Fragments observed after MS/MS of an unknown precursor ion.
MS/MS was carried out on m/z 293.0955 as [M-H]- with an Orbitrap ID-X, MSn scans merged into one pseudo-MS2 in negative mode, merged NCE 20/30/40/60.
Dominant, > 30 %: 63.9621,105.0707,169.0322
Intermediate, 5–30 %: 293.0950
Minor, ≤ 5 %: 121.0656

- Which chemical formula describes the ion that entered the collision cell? C14H17N2O3S-
- Annotated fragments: 169.0322 C8H9O2S-, 105.0707 C8H9-, 63.9621 O2S-
- Formula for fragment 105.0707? C8H9-
- What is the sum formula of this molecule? C14H18N2O3S
- What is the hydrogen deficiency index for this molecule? 7
- 2D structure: Cc1ccc(S(=O)(=O)Nc2cc(C(C)C)on2)c(C)c1
